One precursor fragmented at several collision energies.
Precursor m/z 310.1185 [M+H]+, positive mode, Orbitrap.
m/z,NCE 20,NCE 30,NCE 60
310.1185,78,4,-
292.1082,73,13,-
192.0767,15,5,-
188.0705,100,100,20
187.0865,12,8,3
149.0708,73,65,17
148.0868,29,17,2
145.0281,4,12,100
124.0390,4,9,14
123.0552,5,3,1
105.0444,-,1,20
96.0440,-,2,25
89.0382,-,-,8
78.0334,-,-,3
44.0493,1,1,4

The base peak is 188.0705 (C11H10NO2+) when the collision energy is low and 145.0281 (C9H5O2+) when it is high.
1. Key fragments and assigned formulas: 292.1082 C17H14N3O2+; 192.0767 C9H10N3O2+; 188.0705 C11H10NO2+; 187.0865 C11H11N2O+; 149.0708 C8H9N2O+; 148.0868 C8H10N3+; 145.0281 C9H5O2+; 105.0444 C6H5N2+
2. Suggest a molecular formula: C17H15N3O3
3. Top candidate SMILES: O=C(NCCNC(=O)c1cc2ccccc2o1)c1ccccn1
